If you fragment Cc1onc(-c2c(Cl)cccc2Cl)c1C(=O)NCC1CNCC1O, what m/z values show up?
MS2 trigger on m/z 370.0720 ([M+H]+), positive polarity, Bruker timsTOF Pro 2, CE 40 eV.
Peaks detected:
211.9668|100% C9H4Cl2NO+
82.0662|9% C5H8N+
183.9721|8% C8H4Cl2N+
